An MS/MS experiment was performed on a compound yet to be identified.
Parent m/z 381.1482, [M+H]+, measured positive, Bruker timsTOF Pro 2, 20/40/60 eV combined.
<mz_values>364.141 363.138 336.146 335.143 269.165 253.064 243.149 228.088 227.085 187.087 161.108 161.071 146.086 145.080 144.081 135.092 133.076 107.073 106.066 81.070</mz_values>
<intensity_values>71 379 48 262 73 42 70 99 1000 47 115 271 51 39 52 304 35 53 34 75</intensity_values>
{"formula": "C18H24N2O5S", "smiles": "C1CCN(c2cc(NC(=O)C3CCCC(C(=O)O)C3)ccc2C)S1(=O)=O"}
